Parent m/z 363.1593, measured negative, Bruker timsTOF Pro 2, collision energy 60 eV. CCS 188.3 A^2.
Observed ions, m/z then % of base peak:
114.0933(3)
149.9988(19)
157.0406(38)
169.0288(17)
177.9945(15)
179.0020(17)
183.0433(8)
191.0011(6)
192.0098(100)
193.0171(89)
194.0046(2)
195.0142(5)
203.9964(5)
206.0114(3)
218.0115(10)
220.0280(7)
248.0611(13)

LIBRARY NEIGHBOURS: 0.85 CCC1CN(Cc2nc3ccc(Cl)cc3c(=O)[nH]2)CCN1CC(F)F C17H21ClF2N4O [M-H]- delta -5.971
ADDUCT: [M-H]-
CANDIDATE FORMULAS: C18H25ClN4O2 (-0.1 ppm), C9H27ClFN8O2P (-0.4 ppm), C18H24F4O3 (+1.2 ppm), C14H21ClN10 (+7.3 ppm); 70 CHNOPSFCl formulas within 10 ppm
FORMULA: C18H25ClN4O2
PRECURSOR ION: C18H24ClN4O2-
RDBE: 8
GROUPS: amide, tertiary amine, benzene ring, pyrimidine, aryl chloride
SMILES: O=c1[nH]c(CN(CCC)CC(=O)NCC(C)C)nc2cc(Cl)ccc12
